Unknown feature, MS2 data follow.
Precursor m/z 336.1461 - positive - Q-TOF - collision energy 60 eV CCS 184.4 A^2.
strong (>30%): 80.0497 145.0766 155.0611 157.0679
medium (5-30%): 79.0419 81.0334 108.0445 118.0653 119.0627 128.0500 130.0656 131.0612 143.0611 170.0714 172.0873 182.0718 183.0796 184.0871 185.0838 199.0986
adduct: [M+H]+
formula: C18H17N5O2
smiles: O=C(c1ocnc1C1CC1)N1CCc2nc[nH]c2C1c1cccnc1
name: 3-[5-(4-cyclopropyl-1,3-oxazole-5-carbonyl)-3H,4H,5H,6H,7H-imidazo[4,5-c]pyridin-4-yl]pyridine
